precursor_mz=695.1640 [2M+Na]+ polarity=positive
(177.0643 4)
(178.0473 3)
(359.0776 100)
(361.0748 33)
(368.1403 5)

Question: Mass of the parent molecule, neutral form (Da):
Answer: 336.0877
Question: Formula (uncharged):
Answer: C16H17ClN2O4
Question: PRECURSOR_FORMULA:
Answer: C32H34Cl2N4NaO8+
Question: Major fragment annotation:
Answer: 177.0643 C7H10N2NaO2+
Question: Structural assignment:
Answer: CC(C)c1ocnc1C(=O)NC(CC(=O)O)c1ccccc1Cl
Question: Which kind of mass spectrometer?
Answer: Bruker timsTOF Pro 2
Question: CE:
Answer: 40 eV
Question: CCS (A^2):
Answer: 256.6
